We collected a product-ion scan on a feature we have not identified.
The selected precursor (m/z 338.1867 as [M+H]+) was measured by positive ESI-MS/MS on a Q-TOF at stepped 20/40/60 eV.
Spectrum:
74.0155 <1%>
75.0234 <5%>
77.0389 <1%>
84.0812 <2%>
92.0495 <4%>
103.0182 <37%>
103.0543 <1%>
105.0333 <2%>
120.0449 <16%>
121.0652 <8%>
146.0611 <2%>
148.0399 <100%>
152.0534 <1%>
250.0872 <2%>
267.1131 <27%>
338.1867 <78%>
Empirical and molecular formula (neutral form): C20H23N3O2. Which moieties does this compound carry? amide, tertiary amine, benzene ring, pyrrolidine. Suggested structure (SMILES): NC(=O)c1ccc(C(=O)Nc2ccc(CCN3CCCC3)cc2)cc1.
